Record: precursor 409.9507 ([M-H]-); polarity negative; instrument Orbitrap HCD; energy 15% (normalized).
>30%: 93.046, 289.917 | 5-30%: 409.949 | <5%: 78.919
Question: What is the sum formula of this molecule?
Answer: C15H15Br2N3O
Question: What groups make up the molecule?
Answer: urea, benzene ring, pyridine, aryl bromide
Question: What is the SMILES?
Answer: CC(C)c1cc(Br)c(NC(=O)Nc2cccnc2)c(Br)c1
